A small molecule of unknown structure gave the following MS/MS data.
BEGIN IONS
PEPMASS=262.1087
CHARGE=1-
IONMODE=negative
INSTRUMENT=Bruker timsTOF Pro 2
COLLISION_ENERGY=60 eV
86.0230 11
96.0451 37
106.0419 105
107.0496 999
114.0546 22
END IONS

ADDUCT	[M-H]-
FORMULA	C14H17NO4
GROUPS	carboxylic acid, amide, benzene ring
NAME	1-[2-(2-methylphenoxy)acetamido]cyclobutane-1-carboxylic acid
SMILES	Cc1ccccc1OCC(=O)NC1(C(=O)O)CCC1
